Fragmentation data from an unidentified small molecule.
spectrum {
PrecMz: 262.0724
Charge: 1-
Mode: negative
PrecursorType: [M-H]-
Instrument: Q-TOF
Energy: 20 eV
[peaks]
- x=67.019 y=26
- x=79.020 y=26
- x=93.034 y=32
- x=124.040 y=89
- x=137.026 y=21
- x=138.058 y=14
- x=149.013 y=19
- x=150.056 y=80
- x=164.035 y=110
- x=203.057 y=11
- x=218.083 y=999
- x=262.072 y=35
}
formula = C13H13NO5
groups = carboxylic acid, amide, furan
smiles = Cc1oc(CN(C)C(=O)c2ccco2)cc1C(=O)O
